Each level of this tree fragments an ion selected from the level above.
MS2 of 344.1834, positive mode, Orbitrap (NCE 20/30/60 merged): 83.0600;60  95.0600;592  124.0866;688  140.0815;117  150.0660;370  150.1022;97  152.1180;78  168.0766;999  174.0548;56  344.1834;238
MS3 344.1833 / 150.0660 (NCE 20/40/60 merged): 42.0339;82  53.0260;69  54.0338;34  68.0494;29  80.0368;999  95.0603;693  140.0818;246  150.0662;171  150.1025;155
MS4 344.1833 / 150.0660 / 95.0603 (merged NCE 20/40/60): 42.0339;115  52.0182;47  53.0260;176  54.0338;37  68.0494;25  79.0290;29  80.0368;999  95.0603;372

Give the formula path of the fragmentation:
C16H22N7O2+, minus C9H14N4O gives C7H8N3O+, minus C2HNO gives C5H7N2+
Question: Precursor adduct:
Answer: [M+H]+
Question: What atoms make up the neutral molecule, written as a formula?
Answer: C16H21N7O2
Question: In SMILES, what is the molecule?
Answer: Cc1cc(N2CCC(NC(=O)c3cnc(N(C)C)cn3)C2=O)n(C)n1
